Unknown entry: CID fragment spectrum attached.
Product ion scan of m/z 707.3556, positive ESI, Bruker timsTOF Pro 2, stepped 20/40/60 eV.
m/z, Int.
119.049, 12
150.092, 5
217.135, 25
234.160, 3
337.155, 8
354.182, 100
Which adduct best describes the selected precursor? [2M+H]+. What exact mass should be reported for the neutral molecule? 353.1739. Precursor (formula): C40H47N6O6+. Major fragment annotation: 354.182 C20H24N3O3+, 337.155 C20H21N2O3+, 217.135 C13H17N2O+, 150.092 C9H12NO+, 119.049 C8H7O+. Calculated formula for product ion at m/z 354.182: C20H24N3O3+. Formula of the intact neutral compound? C20H23N3O3. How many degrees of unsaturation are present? 11. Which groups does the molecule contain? amide; secondary amine; benzene ring; pyrrolidine. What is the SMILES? CN(C(=O)c1cccc(COc2ccccc2C(N)=O)c1)C1CCNC1.
